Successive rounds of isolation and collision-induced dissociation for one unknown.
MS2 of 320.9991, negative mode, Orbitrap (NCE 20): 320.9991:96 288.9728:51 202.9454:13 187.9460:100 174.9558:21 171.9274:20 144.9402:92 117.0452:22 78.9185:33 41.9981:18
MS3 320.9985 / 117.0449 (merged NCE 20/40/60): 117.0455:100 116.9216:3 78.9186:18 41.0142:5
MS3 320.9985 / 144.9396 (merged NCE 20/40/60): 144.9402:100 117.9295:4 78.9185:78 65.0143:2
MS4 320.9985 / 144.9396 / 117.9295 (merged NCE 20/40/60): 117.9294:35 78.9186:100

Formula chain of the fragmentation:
C12H10BrN4O2-, minus C5H5BrN2O2 gives C7H5N2-
C12H10BrN4O2-, minus C9H8N2O2 gives C3H2BrN2-, minus CHN gives C2HBrN-
{"adduct": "[M-H]-", "formula": "C12H11BrN4O2", "smiles": "COc1ccccc1C=NNC(=O)c1[nH]ncc1Br"}
